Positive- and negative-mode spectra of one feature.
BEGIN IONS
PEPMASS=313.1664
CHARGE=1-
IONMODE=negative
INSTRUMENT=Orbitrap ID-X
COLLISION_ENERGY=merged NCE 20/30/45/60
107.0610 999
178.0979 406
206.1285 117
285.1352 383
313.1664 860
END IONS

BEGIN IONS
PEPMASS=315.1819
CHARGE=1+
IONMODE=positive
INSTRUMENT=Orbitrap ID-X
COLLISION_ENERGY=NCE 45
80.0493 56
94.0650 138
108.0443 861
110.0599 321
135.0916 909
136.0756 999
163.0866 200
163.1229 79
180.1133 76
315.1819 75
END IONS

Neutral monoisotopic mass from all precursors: 314.1737 from 313.1664 as [M-H]-, 314.1746 from 315.1819 as [M+H]+.
{"formula": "C17H22N4O2", "fragments": "from the [M-H]- precursor, 285.1352 C15H17N4O2-; 178.0979 C9H12N3O-; 107.0610 C6H7N2-", "smiles": "CCOc1ncccc1CNC(=O)C1CCc2nc(C)[nH]c2C1"}
